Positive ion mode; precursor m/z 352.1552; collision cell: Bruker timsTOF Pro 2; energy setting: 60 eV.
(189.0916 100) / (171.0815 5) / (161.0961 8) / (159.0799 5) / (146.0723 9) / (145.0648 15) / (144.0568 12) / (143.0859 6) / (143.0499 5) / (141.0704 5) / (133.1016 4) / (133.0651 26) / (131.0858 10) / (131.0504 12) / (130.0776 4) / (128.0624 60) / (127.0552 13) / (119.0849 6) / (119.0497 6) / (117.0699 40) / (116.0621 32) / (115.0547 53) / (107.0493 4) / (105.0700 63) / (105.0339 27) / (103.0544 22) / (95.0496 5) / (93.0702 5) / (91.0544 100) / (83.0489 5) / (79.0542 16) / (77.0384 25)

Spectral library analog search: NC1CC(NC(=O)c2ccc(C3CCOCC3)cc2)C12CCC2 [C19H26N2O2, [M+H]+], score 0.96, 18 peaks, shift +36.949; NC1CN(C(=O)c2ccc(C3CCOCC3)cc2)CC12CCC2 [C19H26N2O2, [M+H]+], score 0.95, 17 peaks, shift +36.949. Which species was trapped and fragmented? [M+H]+. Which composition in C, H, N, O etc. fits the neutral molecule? C21H21NO4. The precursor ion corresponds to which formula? C21H22NO4+. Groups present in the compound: carboxylic acid, amide, benzene ring. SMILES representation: O=C(O)C1CN(C(=O)c2ccc(C3CCOCC3)cc2)c2ccccc21.
